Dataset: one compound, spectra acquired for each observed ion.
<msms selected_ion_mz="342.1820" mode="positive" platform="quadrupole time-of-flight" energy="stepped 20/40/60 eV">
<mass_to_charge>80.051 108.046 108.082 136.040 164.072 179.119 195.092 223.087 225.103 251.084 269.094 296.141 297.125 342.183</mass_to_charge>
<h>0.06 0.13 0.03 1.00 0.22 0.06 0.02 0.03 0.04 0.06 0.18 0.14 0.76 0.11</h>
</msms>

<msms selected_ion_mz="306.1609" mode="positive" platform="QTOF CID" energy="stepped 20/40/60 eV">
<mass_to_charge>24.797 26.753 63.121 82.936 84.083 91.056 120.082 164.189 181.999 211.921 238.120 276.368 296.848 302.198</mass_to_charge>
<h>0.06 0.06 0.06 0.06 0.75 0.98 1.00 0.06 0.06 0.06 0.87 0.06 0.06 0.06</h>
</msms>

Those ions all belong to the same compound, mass 341.1747 from 342.1820 as [M+H]+, 341.1748 from 306.1609 as [M+H-2H2O]+.
- Formula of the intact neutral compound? C19H23N3O3
- Peak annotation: from the [M+H]+ precursor, 297.125 C17H17N2O3+; 296.141 C17H18N3O2+; 269.094 C15H13N2O3+; 164.072 C9H10NO2+; 136.040 C7H6NO2+
- SMILES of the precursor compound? CCOc1nc(C)ccc1C(=O)Nc1cc(C(=O)NCC)ccc1C
